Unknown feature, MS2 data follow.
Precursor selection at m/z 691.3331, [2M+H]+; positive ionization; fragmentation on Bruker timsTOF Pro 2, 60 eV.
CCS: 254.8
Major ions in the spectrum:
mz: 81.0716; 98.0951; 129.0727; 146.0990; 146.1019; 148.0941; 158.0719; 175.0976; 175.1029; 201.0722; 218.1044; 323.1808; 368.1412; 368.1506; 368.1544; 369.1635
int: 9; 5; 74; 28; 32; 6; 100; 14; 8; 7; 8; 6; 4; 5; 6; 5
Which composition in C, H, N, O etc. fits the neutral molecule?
C17H23N5OS
What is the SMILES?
CSC1CCCCC1NC(=O)NCc1cccc(-n2cncn2)c1
Name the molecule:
3-[2-(methylsulfanyl)cyclohexyl]-1-{[3-(1H-1,2,4-triazol-1-yl)phenyl]methyl}urea
